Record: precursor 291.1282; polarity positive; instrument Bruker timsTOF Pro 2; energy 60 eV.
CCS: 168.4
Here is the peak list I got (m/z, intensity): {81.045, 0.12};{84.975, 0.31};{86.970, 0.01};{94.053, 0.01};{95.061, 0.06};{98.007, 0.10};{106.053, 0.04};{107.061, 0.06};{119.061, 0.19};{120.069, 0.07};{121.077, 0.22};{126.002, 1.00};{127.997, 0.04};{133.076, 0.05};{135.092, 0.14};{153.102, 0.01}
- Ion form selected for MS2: [M+H]+
- Neutral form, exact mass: 290.1201
- Top-ranked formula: C14H18N4OS
- Double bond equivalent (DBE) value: 8
- Putative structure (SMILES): Cc1nscc1C(=O)N(C)CC1CCc2nccn2C1
- Library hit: N-({5H,6H,7H,8H-imidazo[1,2-a]pyridin-6-yl}methyl)-N,3-dimethyl-1,2-thiazole-4-carboxamide
